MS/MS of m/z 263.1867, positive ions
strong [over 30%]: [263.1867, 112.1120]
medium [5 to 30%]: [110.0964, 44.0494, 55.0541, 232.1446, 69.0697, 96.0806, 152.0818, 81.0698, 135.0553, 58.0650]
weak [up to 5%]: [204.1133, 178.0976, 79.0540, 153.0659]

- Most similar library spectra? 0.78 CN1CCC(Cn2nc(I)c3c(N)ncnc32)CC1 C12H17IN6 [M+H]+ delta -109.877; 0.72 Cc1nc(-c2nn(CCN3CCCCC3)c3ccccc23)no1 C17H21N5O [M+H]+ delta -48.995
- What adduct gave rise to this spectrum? [M+H]+
- What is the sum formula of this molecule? C14H22N4O
- functional_groups: amide, primary amine, tertiary amine, pyridine, piperidine
- Propose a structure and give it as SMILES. CC1CC(NC(=O)c2ccnc(CN)c2)CCN1C
- MS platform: Orbitrap ID-X, MSn scans merged into one pseudo-MS2
- CE: NCE 20/30/40/60 merged
